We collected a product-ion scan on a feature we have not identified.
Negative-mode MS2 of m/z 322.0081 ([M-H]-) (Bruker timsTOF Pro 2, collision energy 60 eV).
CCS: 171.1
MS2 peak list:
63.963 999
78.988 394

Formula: C12H15Cl2NO3S
Name: N-[1-(2,3-dichlorophenyl)ethyl]-3-methanesulfonylpropanamide
Smiles: CC(NC(=O)CCS(C)(=O)=O)c1cccc(Cl)c1Cl
